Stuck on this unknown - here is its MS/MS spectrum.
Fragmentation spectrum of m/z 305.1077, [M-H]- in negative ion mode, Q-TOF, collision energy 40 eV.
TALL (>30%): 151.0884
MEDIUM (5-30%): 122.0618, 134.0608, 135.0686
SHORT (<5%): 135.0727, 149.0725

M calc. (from [M-H]-): 305.1077 + 1.0073 = 306.1150 Da
Got 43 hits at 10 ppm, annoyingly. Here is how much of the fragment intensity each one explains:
C14H18N4O2S -0.2 ppm, 100%
C9H19ClN8S +2.6 ppm, 100%
C10H14N10S +8.5 ppm, 100%
C14H18N4O2S or C10H14N10S? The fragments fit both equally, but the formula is C14H18N4O2S (-0.2 ppm, RDBE 8).
What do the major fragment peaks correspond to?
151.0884 C8H11N2O-, loss of C6H6N2OS
134.0608 C8H8NO-, loss of C6H9N3OS
122.0618 C7H8NO-, loss of C7H9N3OS
Fragment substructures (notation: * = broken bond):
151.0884 *NCc1c(C)cc(C)[nH]c1=O
134.0608 *Cc1c(C)cc(C)[nH]c1=O
122.0618 *c1c(C)cc(C)[nH]c1=O
These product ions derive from Cc1cc(C)c(CNC(=O)NCc2cnc(C)s2)c(=O)[nH]1, molecular formula C14H18N4O2S.
